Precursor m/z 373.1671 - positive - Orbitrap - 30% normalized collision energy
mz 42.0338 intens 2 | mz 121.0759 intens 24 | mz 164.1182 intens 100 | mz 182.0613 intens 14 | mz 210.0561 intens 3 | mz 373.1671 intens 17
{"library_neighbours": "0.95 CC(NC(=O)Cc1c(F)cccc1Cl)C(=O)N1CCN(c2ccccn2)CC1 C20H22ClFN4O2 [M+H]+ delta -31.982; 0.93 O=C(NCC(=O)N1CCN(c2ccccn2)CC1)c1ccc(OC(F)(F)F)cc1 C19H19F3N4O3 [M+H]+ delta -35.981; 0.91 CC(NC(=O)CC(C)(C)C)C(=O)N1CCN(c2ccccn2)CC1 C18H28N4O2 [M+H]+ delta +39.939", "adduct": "[M+H]+", "candidate_formulas": "C19H21FN4O3 (+0.1 ppm), C12H21FN10OS (-1.7 ppm), C14H22ClFN8O (+2.4 ppm), C14H30ClFN4S2 (+3.7 ppm), C22H28OS2 (+4.5 ppm); 42 CHNOPSFCl formulas within 5 ppm", "formula": "C19H21FN4O3", "fragments": "182.0613 C9H9FNO2+; 164.1182 C9H14N3+; 121.0759 C7H9N2+", "rdbe": "11", "smiles": "c1(N2CCN(C(=O)CNC(=O)COc3ccc(F)cc3)CC2)ccccn1", "name": "2-(4-FLUOROPHENOXY)-N-{2-OXO-2-[4-(PYRIDIN-2-YL)PIPERAZIN-1-YL]ETHYL}ACETAMIDE"}
